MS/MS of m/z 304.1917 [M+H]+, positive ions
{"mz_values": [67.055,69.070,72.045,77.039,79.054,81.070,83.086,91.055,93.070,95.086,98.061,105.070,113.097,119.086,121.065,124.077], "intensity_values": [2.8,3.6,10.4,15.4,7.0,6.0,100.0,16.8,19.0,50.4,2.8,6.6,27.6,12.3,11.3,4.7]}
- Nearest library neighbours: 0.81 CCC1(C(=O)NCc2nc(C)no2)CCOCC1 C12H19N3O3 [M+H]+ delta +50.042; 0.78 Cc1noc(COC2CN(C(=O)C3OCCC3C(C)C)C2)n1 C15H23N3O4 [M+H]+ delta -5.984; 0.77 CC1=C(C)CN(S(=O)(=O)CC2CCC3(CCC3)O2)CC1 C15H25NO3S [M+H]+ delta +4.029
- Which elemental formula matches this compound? C18H25NO3
- Total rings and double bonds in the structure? 7
- Translate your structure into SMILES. Cc1ccc2c(c1)CN(C(=O)C1OCCC1C(C)C)CCO2
- MS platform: Bruker timsTOF Pro 2
- Energy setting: 60 eV
- CCS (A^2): 168.8
